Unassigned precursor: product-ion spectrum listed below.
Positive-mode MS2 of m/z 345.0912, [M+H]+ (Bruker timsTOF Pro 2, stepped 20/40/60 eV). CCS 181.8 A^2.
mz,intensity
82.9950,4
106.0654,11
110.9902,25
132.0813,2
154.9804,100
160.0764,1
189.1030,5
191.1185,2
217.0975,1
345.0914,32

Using [M+H]+, the arithmetic 345.0912 - 1.0073 gives 344.0839 Da for M.
Formula: C17H16N2O4S, +2.5 ppm, RDBE 11 (one of 103 candidates at 10 ppm).
Sub-formulas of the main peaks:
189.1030 C11H13N2O+, loss of C6H4O3S
154.9804 C6H3O3S+, loss of C11H14N2O
110.9902 C5H3OS+, loss of C12H14N2O3
106.0654 C7H8N+, loss of C10H9NO4S
82.9950 C4H3S+, loss of C13H14N2O4
Here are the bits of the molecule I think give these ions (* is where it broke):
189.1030 *N(C)C1CCN(c2ccccc2)C1=O
154.9804 *C(=O)c1ccc(C(=O)O)s1
106.0654 *CN(*)c1ccccc1
82.9950 *c1ccc(*)s1
The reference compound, CN(C(=O)c1ccc(C(=O)O)s1)C1CCN(c2ccccc2)C1=O, has the formula C17H16N2O4S.
